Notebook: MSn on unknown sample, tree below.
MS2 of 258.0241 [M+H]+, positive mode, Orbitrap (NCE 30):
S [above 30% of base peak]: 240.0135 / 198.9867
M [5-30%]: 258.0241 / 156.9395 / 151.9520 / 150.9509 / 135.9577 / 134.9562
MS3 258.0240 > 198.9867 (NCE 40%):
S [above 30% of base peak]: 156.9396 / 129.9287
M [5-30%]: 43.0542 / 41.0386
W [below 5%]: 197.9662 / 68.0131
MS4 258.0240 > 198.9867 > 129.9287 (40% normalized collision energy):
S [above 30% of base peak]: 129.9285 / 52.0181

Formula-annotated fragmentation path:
C9H13BrN3O+ -(C2H5NO)-> C7H8BrN2+
{"formula": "C9H12BrN3O", "smiles": "CNC(=O)c1nc(C(C)C)ncc1Br", "name": "5-bromo-N-methyl-2-propan-2-ylpyrimidine-4-carboxamide"}
